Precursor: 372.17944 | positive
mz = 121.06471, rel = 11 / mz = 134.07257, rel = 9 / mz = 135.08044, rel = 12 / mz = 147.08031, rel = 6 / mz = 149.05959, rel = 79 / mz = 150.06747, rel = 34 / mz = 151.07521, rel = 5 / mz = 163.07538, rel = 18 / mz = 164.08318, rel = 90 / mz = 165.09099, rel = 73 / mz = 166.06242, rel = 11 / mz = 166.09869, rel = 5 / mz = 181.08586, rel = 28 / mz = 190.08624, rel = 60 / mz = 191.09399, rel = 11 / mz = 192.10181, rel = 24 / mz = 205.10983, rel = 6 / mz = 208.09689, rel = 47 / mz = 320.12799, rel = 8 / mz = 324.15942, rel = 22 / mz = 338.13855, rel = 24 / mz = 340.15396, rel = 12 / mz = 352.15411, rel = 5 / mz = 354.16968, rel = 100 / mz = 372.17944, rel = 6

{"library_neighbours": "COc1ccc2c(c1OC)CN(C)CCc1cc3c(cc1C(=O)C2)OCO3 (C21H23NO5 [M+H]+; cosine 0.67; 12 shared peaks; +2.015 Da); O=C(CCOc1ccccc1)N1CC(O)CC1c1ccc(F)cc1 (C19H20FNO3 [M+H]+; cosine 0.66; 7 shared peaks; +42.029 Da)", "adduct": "[M+H]+", "formula": "C21H25NO5", "neutral_losses": "H2O (water) to 354.16968", "class": "Alkaloids and derivatives / Protoberberine alkaloids and derivatives", "smiles": "COc1cc2c(cc1OC)C1Cc3ccc(OC)c(OC)c3C[N+]1([O-])CC2", "name": "Corynoxidine", "reported_from": "Stephania rotunda, Stephania glabra and others", "instrument": "Orbitrap ID-X", "collision_energy": "45% (normalized)"}
